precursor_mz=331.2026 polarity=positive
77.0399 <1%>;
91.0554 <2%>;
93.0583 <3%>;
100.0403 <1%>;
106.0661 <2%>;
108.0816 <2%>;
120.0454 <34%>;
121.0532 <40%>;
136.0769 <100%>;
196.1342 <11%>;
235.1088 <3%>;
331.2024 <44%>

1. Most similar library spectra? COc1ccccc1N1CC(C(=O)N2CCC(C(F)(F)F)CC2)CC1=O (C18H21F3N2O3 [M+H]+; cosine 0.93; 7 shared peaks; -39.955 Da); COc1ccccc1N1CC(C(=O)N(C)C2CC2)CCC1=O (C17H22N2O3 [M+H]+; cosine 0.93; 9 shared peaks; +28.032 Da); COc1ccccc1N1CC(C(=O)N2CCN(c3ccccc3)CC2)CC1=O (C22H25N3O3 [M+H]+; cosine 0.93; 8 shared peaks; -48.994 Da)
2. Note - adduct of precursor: [M+H]+
3. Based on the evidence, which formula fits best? C19H26N2O3
4. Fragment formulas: 136.0769 C8H10NO+; 121.0532 C7H7NO+; 120.0454 C7H6NO+
5. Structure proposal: COc1ccccc1N1CC(C(=O)NC2CCC(C)CC2)CC1=O
6. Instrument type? Bruker timsTOF Pro 2
7. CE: stepped 20/40/60 eV
8. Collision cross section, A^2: 186.6
